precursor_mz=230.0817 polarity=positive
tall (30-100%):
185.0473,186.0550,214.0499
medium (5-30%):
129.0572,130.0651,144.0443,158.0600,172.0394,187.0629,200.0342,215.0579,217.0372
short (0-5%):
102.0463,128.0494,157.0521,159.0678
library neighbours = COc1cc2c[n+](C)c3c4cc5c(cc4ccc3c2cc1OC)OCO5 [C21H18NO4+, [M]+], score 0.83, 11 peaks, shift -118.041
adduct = [M+H]+
neutral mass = 229.0739
candidate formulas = C6H11N7OS (-0.7 ppm), C8H14F3NOS (-1.7 ppm), C13H11NO3 (+2.3 ppm), C10H12FNO4 (-2.7 ppm), C11H13F2NS (+3.3 ppm); 8 CHNOPSFCl formulas within 5 ppm
formula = C13H11NO3
fragments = 214.0499 C12H8NO3+; 200.0342 C11H6NO3+; 186.0550 C11H8NO2+; 185.0473 C11H7NO2+; 158.0600 C10H8NO+
class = Organoheterocyclic compounds > Quinolines and derivatives > Furanoquinolines
name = Pteleine
smiles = COc1ccc2nc3occc3c(OC)c2c1
main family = Rutaceae
instrument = Orbitrap ID-X
collision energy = NCE 60%
